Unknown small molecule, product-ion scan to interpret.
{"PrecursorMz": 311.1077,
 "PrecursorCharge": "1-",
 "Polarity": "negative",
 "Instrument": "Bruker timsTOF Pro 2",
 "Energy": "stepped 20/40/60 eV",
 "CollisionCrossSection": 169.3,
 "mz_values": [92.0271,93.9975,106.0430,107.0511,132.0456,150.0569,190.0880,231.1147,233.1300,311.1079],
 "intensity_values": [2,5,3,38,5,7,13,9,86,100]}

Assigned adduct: [M-H]-. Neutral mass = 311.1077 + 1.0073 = 312.1150 Da.
Candidates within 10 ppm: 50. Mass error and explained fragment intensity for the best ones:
C13H18FN4O2P -0.5 ppm, 100%
C11H21FN2O5S -1.7 ppm, 97%
C14H20N2O4S +1.9 ppm, 100%
C10H19F2N4O3P -4.2 ppm, 97%
C8H21N6O3PS +5.2 ppm, 97%
Tied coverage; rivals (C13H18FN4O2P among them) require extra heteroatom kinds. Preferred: C14H20N2O4S, +1.9 ppm, RDBE 6.
Top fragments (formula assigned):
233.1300 C13H17N2O2-, loss of CH2O2S
231.1147 C13H15N2O2-, loss of CH4O2S
190.0880 C11H12NO2-, loss of C3H7NO2S
150.0569 C8H8NO2-, loss of C6H11NO2S
132.0456 C8H6NO-, loss of C6H13NO3S
107.0511 C7H7O-, loss of C7H12N2O3S
93.9975 CH4NO2S-, loss of C13H15NO2
Taken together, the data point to Cc1ccc(C(=O)NCC2CCN(S(C)(=O)=O)C2)c(O)c1 (C14H20N2O4S).
Record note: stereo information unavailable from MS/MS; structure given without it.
